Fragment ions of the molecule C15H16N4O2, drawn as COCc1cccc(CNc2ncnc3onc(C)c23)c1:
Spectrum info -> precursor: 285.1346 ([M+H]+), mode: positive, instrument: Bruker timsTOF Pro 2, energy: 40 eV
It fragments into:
77.039 122 C6H5+
79.055 166 C6H7+
103.055 178 C8H7+
105.071 999 C8H9+
107.025 36
118.066 59 C8H8N+
130.066 45 C9H8N+
142.066 41
146.061 37
168.069 39
182.084 46
183.092 38
